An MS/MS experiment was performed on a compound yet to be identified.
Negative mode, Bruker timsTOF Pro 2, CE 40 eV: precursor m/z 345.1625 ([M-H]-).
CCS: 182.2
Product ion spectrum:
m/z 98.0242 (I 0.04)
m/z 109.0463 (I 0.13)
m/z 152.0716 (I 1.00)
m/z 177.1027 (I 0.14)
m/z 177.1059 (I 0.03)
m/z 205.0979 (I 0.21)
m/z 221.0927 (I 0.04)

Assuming [M-H]-, subtracting the adduct gives 345.1625 + 1.0073 = 346.1698 Da for the neutral.
Mass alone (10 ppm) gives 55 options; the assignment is C19H23FN2O3, error +1.5 ppm, RDBE 9.
Assigned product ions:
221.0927 C11H13N2O3-, loss of C8H9F
205.0979 C11H13N2O2-, loss of C8H9FO
177.1027 C10H13N2O-, loss of C9H9FO2
152.0716 C8H10NO2-, loss of C11H12FNO
109.0463 C7H6F-, loss of C12H16N2O3
Substructure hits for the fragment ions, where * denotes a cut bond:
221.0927 *NC(=O)C(C)N1C(=O)C2CCCCC2C1=O
152.0716 *N1C(=O)C2CCCCC2C1=O
109.0463 *Cc1cccc(F)c1
Formula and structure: C19H23FN2O3; CC(C(=O)NCCc1cccc(F)c1)N1C(=O)C2CCCCC2C1=O
